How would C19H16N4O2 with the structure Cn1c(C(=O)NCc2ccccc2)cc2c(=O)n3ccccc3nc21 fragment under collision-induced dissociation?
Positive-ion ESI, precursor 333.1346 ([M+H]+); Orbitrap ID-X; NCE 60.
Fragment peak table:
333.1343:73[C19H17N4O2+] 242.0799:93[C12H10N4O2+] 241.0720:76[C12H9N4O2+] 226.0612:87[C12H8N3O2+] 200.0818:400[C11H10N3O+] 199.0740:151[C11H9N3O+] 198.0661:135[C11H8N3O+] 185.0583:80[C10H7N3O+] 172.0869:313[C10H10N3+] 129.0446:75 96.0443:53 91.0541:999[C7H7+]
